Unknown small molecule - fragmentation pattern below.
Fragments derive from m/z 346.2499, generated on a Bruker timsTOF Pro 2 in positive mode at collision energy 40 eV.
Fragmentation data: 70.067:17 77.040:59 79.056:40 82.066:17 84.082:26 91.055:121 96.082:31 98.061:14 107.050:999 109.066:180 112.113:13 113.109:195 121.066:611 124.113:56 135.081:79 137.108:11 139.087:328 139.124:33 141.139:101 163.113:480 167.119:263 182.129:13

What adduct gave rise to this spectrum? [M+H]+
Neutral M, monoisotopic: 345.2416
Formula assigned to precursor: C20H32N3O2+
Key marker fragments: 91.055 = benzyl/tropylium, 77.040 = phenyl
Which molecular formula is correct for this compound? C20H31N3O2
Hydrogen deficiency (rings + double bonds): 7
What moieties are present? tertiary amine, urea, benzene ring, pyrrolidine
Q: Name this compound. N-{[2-(2-methylpropoxy)phenyl]methyl}-[1,3'-bipyrrolidine]-1'-carboxamide
Structural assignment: C(Oc1ccccc1CNC(=O)N1CCC(N2CCCC2)C1)C(C)C
